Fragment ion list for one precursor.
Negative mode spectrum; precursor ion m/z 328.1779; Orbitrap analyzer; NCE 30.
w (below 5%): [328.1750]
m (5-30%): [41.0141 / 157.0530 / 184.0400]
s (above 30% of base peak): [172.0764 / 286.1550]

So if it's [M-H]-, the molecule itself is 328.1779 + 1.0073 = 329.1852 Da.
Filtering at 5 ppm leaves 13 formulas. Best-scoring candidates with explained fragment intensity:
C17H23N5O2 0.0 ppm, 100%
C14H27ClF3N3 +1.9 ppm, 59%
C9H27N7O4S +2.0 ppm, 100%
C12H24ClN9 +2.6 ppm, 68%
C12H23F4N5O +4.0 ppm, 68%
Rather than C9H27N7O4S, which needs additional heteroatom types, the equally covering C17H23N5O2 is selected (0.0 ppm, RDBE 9).
Fragment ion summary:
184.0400 C11H6NO2-, loss of C6H16N4
172.0764 C11H10NO-, loss of C6H12N4O
41.0141 CHN2-, loss of C16H21N3O2
Substructure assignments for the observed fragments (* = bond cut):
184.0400 *Oc1cc(NC(*)=O)cc2ccccc12
172.0764 *Nc1cc(OC)c2ccccc2c1
Compound: H-Arg-4MbetaNA. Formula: C17H23N5O2. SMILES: COc1cc(NC(=O)C(N)CCCN=C(N)N)cc2ccccc12.
